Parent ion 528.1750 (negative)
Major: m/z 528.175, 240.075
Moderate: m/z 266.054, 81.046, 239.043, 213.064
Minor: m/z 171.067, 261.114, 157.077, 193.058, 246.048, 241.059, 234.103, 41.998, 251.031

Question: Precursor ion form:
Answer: [M-H]-
Question: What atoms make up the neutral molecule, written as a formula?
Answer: C28H22F3N7O
Question: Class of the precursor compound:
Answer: Benzenoids > Benzene and substituted derivatives > Anilides
Question: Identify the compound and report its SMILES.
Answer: n1(-c2cc(NC(=O)c3ccc(C)c(Nc4nccc(-c5cccnc5)n4)c3)cc(C(F)(F)F)c2)cnc(C)c1
Question: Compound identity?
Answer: Nilotinib
Question: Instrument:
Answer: Orbitrap ID-X, MSn scans merged into one pseudo-MS2
Question: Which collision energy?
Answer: NCE 20/40/60 merged
